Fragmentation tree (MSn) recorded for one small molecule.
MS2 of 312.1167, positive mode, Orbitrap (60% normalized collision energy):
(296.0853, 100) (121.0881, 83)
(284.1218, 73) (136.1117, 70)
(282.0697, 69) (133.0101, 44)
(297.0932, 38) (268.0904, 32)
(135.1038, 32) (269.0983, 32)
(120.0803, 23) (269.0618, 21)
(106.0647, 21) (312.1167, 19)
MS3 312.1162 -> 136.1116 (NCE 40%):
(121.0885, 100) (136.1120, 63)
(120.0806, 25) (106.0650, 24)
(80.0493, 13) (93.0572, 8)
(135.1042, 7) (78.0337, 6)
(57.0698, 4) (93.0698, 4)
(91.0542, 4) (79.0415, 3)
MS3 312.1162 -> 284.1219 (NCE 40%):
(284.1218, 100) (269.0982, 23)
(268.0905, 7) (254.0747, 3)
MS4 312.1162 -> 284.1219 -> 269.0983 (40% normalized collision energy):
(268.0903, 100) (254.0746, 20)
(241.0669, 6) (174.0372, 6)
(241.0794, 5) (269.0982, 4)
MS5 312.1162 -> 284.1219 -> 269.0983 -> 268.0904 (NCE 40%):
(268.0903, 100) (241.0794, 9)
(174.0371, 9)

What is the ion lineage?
C17H18N3OS+ -(C8H4N2OS)-> C9H14N+
C17H18N3OS+ -(CO)-> C16H18N3S+ -(CH3)-> C15H15N3S+ -(H)-> C15H14N3S+
How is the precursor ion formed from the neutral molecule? [M+H]+. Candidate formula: C17H17N3OS. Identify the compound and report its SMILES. CC(C)(C)c1cc(C(=O)Nc2nc3ccccc3s2)ccn1.
